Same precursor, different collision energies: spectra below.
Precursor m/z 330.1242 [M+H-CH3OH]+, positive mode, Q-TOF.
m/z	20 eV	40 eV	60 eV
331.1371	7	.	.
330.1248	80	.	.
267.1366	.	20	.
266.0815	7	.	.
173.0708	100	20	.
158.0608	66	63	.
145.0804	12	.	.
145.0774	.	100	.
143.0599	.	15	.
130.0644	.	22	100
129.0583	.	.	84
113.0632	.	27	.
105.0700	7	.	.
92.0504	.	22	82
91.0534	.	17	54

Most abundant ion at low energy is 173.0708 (C10H9N2O+); at high energy it is 130.0644 (C9H8N+).
formula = C21H19N3O3
smiles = COCCN(C(=O)c1cc(-c2ccc(C)cc2)no1)c1ccc(C#N)cc1
